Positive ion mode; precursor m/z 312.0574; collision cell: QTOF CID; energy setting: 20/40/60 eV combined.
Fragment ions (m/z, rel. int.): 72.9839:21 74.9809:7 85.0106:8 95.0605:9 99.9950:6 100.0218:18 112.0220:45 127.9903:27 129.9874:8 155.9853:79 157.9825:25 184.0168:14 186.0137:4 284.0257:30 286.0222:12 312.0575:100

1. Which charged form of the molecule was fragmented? [M+H]+
2. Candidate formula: C13H14ClN3O2S
3. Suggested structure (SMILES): CCOc1ncc(C(=O)NCc2scnc2C)cc1Cl
4. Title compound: 5-chloro-6-ethoxy-N-[(4-methyl-1,3-thiazol-5-yl)methyl]pyridine-3-carboxamide
